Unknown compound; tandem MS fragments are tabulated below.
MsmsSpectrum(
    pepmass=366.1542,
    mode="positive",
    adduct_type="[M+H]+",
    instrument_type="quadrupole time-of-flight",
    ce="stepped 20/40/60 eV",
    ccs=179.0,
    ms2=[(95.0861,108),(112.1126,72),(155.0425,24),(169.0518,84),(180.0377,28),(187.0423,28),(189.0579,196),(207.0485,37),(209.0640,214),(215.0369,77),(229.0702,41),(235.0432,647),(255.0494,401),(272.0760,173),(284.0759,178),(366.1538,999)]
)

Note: [M+H]+ assumed; M = 366.1542 - 1.0073 = 365.1469 Da.
Mass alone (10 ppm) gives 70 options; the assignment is C17H18F3N5O, error +1.6 ppm, RDBE 10.
Fragment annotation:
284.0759 C11H9F3N5O+, loss of C6H10
272.0760 C10H9F3N5O+, loss of C7H10
255.0494 C10H6F3N4O+, loss of C7H13N
235.0432 C10H5F2N4O+, loss of C7H14FN
215.0369 C10H4FN4O+, loss of C7H15F2N
112.1126 C7H14N+, loss of C10H5F3N4O
95.0861 C7H11+, loss of C10H8F3N5O
Everything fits O=C(Nc1ccn(-c2ncccc2C(F)(F)F)n1)N1CCCC1C1CC1, a C17H18F3N5O molecule.
